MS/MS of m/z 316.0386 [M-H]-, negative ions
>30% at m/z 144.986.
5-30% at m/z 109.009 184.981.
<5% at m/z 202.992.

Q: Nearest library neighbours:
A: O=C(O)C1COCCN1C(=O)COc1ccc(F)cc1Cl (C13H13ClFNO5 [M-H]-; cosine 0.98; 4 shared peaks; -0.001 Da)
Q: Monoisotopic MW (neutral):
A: 317.0466
Q: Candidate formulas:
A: C17H7F4NO (-1.6 ppm), C13H13ClFNO5 (-2.4 ppm), C14H17ClFNS2 (-5.1 ppm), C14H8F5NO2 (-5.2 ppm), C15H7N7S (-7.8 ppm); 75 CHNOPSFCl formulas within 10 ppm
Q: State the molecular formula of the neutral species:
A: C13H13ClFNO5
Q: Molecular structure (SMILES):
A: O=C(O)C1COCCN1C(=O)COc1ccc(F)c(Cl)c1
Q: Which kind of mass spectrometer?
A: Bruker timsTOF Pro 2
Q: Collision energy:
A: 40 eV
Q: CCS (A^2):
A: 168.9
